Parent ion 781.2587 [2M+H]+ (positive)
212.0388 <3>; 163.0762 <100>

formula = C19H22N2O5S
fragments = 212.0388 C9H10NO3S+; 163.0762 C10H11O2+
smiles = Cc1cc(C(=O)NC(C)c2ccc3c(c2)OCCO3)cc(S(N)(=O)=O)c1C
instrument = Bruker timsTOF Pro 2
collision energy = 60 eV
ccs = 275.9
